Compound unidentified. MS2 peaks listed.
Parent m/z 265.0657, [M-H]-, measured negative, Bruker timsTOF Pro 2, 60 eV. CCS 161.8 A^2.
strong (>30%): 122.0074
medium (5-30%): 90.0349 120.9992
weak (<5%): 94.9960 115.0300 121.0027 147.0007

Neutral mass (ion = [M-H]-): 265.0657 + 1.0073 = 266.0730 Da.
formula_candidates=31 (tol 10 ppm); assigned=C12H14N2O3S; error=+1.7 ppm; rdbe=7
The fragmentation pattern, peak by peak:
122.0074 C6H4NS-, loss of C6H9NO3
120.9992 C6H3NS-, loss of C6H10NO3
90.0349 C6H4N-, loss of C6H9NO3S
What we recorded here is rac-N-{[(3R,4R)-4-hydroxyoxolan-3-yl]methyl}-4H-thieno[3,2-b]pyrrole-5-carboxamide, with formula C12H14N2O3S and SMILES O=C(NCC1COCC1O)c1cc2sccc2[nH]1.
